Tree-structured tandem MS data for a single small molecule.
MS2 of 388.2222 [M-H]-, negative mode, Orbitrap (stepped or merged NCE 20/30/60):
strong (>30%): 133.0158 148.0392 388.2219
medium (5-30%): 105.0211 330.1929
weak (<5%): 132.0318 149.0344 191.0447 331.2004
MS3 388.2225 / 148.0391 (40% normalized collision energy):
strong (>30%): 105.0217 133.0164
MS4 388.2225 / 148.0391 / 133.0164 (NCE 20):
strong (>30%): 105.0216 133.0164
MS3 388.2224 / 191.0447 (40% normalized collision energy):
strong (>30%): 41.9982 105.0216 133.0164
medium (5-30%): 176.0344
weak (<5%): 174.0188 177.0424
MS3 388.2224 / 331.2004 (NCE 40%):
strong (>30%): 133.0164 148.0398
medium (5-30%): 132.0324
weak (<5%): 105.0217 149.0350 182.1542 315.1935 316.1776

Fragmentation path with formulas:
C21H30N3O4-, minus C12H23NO gives C9H7N2O3-
C21H30N3O4-, minus C2H3NO gives C19H27N2O3-
Which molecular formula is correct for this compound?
C21H31N3O4
Molecular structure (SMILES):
COc1cc(C=NNC(=O)C2CCC(C(C)(C)C)CC2)ccc1OCC(N)=O
